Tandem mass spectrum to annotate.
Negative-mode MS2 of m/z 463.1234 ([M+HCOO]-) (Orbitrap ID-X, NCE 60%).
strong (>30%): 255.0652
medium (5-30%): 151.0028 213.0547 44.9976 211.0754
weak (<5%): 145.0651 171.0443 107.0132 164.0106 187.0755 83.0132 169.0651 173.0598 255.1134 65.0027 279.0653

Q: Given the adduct [M+HCOO]-, what is the neutral mass? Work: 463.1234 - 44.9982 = 418.1252 Da.
We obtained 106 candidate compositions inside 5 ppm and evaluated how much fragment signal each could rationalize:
C20H17F3N4O3 -0.2 ppm, 100%
C18H19F5N4S +0.3 ppm, 100%
C21H22O9 -2.8 ppm, 99%
Fragment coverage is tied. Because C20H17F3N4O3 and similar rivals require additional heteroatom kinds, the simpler C21H22O9 is chosen (-2.8 ppm; RDBE 11).
Main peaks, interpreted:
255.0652 C15H11O4-, loss of C7H12O7
213.0547 C13H9O3-, loss of C9H14O8
211.0754 C14H11O2-, loss of C8H12O9
151.0028 C7H3O4-, loss of C15H20O7
44.9976 CHO2-, loss of C21H22O9
Here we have Pinocembrin-7-O-D-glucoside, C21H22O9, whose SMILES is O=C1CC(c2ccccc2)Oc2cc(OC3OC(CO)C(O)C(O)C3O)cc(O)c21.
Natural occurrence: Viscum articulatum, Viscum coloratum
